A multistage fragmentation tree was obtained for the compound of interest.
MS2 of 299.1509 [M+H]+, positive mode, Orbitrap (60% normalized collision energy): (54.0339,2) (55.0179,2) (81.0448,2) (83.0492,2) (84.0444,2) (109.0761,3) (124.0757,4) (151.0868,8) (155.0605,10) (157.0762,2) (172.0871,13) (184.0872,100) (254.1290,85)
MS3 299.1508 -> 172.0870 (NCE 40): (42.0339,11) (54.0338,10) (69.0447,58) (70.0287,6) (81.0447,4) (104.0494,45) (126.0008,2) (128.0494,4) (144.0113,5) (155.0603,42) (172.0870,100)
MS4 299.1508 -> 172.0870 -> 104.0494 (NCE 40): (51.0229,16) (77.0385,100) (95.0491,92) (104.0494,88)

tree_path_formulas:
C16H19N4O2+ -(C6H9NO2)-> C10H10N3+
Formula	C16H18N4O2
Smiles	C1CN(c2ccnc(-c3ccccc3)n2)CCC1(O)C(N)=O
